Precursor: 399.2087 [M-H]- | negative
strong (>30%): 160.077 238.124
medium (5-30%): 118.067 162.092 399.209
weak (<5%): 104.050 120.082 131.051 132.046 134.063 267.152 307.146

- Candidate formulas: C26H28N2O2 (+2.2 ppm), C18H35F3N2S2 (-8.5 ppm), C15H34Cl2N6O2 (+9.9 ppm); 78 CHNOPSFCl formulas within 10 ppm
- Deduce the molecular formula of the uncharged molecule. C26H28N2O2
- Precursor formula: C26H27N2O2-
- Main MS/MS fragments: 238.124 C16H16NO-; 162.092 C10H12NO-; 160.077 C10H10NO-; 118.067 C8H8N-
- Product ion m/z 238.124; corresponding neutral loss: C10H11NO
- Can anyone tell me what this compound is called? N-benzyl-N-[1-(3-acetamidophenyl)ethyl]-3-phenylpropanamide
- Predicted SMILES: CC(=O)Nc1cccc(C(C)N(Cc2ccccc2)C(=O)CCc2ccccc2)c1
- Which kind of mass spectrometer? Bruker timsTOF Pro 2
- Collision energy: 40 eV
- CCS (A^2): 203.7
